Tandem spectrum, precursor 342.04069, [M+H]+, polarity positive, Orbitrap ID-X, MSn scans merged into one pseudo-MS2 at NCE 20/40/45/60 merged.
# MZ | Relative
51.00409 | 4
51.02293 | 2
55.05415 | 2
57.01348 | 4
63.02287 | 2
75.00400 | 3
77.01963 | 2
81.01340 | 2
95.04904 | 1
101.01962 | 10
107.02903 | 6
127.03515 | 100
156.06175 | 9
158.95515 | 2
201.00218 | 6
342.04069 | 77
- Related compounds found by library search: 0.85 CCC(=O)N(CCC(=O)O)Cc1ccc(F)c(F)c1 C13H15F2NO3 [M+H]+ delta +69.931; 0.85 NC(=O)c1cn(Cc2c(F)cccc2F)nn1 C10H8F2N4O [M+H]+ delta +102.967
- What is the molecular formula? C14H14BrF2N3
- Interpreted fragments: 201.00218 C7H10BrN2+; 156.06175 C8H8F2N+; 127.03515 C7H5F2+; 107.02903 C7H4F+
- Loss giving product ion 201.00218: C7H5F2N
- Report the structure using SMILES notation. Fc1ccc(CN2CC(Cn3cc(Br)cn3)C2)cc1F
